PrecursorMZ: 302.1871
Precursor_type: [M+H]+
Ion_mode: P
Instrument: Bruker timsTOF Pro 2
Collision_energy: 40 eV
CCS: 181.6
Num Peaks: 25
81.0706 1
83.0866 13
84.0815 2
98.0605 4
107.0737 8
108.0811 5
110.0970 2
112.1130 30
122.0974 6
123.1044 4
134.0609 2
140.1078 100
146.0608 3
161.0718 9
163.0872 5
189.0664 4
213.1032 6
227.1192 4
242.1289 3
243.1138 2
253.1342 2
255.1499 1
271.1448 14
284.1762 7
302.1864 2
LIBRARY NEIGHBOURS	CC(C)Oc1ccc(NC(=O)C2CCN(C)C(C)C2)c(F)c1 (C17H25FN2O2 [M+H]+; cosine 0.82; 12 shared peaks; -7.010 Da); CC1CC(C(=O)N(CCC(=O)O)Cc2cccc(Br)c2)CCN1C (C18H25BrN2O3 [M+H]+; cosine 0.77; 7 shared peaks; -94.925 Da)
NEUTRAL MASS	301.1790
CANDIDATE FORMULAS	C10H23N9S (+0.4 ppm), C12H26F3N3S (-0.4 ppm), C17H23N3O2 (+2.6 ppm), C12H23F4N3O (+7.0 ppm); 15 CHNOPSFCl formulas within 10 ppm
FORMULA	C17H23N3O2
FRAGMENTS	284.1762 C17H22N3O+; 271.1448 C16H19N2O2+; 213.1032 C13H13N2O+; 161.0718 C9H9N2O+; 140.1078 C8H14NO+; 112.1130 C7H14N+; 107.0737 C7H9N+; 83.0866 C6H11+
NEUTRAL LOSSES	H2O (water) to 284.1762; CH5N (methylamine) to 271.1448
SMILES	O=C(Nc1ccc2c(c1)NC(=O)CC2)C1CCN(C)C(C)C1
